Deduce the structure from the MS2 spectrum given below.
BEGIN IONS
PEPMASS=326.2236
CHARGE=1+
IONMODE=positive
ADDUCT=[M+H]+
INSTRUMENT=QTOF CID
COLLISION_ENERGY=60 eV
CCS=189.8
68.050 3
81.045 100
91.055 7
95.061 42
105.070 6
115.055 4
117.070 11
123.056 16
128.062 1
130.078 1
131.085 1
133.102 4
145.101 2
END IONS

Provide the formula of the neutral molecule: C20H27N3O. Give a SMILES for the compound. CC(C)c1ccc(C2CCCCN2C(=O)CCc2c[nH]cn2)cc1. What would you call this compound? 3-(1H-imidazol-4-yl)-1-{2-[4-(propan-2-yl)phenyl]piperidin-1-yl}propan-1-one.
